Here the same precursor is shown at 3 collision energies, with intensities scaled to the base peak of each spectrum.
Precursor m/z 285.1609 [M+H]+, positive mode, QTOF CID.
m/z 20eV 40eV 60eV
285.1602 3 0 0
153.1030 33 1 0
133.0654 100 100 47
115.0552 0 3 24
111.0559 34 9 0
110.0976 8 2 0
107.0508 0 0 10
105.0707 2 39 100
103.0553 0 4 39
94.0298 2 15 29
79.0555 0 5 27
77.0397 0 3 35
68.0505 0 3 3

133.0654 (C9H9O+) rules the low-energy spectrum, and 105.0707 (C8H9+) rules the high-energy one.
FORMULA: C17H20N2O2
SMILES: CC(C)n1cccc1C(=O)NC1CCc2c(O)cccc21
